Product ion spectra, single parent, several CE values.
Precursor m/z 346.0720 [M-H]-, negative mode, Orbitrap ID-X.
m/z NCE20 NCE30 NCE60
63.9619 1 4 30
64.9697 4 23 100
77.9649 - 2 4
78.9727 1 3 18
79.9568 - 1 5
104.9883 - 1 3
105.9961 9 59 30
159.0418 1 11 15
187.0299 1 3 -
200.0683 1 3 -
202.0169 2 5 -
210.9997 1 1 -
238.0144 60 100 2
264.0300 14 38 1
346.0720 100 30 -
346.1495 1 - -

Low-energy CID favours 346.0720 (C15H15F3NO3S-), whereas high-energy CID favours 64.9697 (HO2S-).
What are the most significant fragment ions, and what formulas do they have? 264.0300 C13H8F2NOS-; 159.0418 C8H6F3-; 105.9961 C2H4NO2S-; 78.9727 HNO2S-; 64.9697 HO2S-; 63.9619 O2S-
Elemental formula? C15H16F3NO3S
2D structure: CC(Cc1ccco1)NS(=O)(=O)Cc1ccc(C(F)(F)F)cc1
